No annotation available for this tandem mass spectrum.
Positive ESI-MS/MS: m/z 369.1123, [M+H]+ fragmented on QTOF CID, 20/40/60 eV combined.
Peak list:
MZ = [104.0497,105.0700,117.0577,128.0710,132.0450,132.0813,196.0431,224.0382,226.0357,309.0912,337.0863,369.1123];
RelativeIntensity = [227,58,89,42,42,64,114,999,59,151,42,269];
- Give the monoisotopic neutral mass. 368.1042
- Assign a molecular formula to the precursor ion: C16H21N2O6S+
- Assigned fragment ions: 309.0912 C14H17N2O4S+, 224.0382 C10H10NO3S+, 196.0431 C9H10NO2S+, 117.0577 C8H7N+, 104.0497 C7H6N+
- m/z 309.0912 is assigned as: C14H17N2O4S+
- Which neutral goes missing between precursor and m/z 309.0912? C2H4O2
- Predicted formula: C16H20N2O6S
- Calc. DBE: 8
- What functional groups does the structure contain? ester; amide; alcohol; methoxy; aniline nitrogen; sulfonamide; benzene ring
- Any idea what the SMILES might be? N1(c2cccc(C(=O)N3CC(O)CC3C(=O)OC)c2)CCCS1(=O)=O
